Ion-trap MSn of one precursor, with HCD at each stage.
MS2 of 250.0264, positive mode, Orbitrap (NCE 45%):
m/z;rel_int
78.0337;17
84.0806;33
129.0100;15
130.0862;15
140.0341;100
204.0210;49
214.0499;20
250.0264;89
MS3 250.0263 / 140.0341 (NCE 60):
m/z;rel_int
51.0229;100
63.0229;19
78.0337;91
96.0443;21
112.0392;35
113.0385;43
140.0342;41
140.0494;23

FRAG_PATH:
C12H9ClNO3+, minus C6H3Cl gives C6H6NO3+
ADDUCT	[M+H]+
FORMULA	C12H8ClNO3
SMILES	O=C(O)c1ccc(=O)n(-c2cccc(Cl)c2)c1
